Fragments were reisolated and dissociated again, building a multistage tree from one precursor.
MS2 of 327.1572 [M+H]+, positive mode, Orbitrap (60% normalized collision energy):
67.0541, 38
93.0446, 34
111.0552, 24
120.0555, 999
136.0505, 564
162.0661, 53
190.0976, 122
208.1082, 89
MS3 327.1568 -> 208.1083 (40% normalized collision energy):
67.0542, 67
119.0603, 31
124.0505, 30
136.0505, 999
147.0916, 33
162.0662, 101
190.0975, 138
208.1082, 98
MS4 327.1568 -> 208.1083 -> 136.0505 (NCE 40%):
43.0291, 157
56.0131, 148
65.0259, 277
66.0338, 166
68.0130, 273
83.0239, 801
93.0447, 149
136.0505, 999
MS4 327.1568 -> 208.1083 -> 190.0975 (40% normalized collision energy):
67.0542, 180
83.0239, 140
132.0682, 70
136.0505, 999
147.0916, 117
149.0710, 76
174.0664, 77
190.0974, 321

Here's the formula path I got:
C16H19N6O2+ -(C6H5N3)-> C10H14N3O2+ -(C4H8O)-> C6H6N3O+
C16H19N6O2+ -(C6H5N3)-> C10H14N3O2+ -(H2O)-> C10H12N3O+
{"formula": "C16H18N6O2", "smiles": "Cn1nc(C2CCCOC2)cc1NC(=O)c1nccn2ccnc12"}
